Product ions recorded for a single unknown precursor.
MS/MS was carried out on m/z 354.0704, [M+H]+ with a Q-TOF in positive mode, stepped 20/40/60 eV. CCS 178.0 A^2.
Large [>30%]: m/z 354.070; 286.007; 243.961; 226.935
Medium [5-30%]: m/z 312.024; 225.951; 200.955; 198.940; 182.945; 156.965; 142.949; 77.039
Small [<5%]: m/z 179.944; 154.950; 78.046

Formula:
C16H20BrNO3
Putative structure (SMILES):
CC(C)N(CC1CCC1)C(=O)c1cc(Br)cc(C(=O)O)c1
